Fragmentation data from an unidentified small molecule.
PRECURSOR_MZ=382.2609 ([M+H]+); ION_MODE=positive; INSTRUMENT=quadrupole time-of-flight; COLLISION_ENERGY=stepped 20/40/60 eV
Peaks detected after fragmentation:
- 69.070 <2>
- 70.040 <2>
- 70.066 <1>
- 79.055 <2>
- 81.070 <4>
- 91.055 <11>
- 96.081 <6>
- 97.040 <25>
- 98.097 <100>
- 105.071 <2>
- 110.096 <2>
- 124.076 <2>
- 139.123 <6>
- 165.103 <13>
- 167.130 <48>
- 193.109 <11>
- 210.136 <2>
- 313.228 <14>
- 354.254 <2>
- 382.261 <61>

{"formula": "C22H31N5O", "smiles": "O=C(NCC1(Cc2ccccc2)CCCC1)N1CCC(Cn2ccnn2)CC1"}
